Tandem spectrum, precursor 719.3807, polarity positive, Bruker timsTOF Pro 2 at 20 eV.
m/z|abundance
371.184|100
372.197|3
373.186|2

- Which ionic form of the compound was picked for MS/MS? [2M+Na]+
- Which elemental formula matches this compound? C21H24N4O
- The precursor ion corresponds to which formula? C42H48N8NaO2+
